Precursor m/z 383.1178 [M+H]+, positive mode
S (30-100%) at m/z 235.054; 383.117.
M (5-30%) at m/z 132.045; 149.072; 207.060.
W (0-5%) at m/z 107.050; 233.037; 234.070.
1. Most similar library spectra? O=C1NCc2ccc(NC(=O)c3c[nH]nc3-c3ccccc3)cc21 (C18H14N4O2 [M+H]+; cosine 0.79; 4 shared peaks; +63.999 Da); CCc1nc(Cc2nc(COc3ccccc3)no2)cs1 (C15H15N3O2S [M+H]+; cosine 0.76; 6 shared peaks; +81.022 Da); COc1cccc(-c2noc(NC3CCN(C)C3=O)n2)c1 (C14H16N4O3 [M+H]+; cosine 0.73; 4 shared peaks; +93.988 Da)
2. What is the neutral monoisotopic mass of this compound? 382.1100
3. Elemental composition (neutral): C19H18N4O3S
4. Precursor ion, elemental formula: C19H19N4O3S+
5. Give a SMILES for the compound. Cc1sc2[nH]c(CCc3nc(COc4ccccc4)no3)nc(=O)c2c1C
6. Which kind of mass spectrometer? Bruker timsTOF Pro 2
7. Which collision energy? 20 eV
8. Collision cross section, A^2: 185.9
